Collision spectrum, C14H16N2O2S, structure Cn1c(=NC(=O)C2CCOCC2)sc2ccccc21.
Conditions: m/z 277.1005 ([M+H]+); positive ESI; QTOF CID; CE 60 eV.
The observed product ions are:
165.0491, 52 = C8H9N2S+ | 150.0256, 100 = C7H6N2S+ | 148.0222, 7 = C8H6NS+ | 132.0691, 4 | 123.0147, 17 | 96.0038, 8 | 94.0659, 6
CCS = 158.8
